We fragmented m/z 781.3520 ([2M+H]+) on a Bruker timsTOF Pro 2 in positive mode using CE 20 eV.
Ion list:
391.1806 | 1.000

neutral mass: 390.1726
formula: C19H26N4O3S
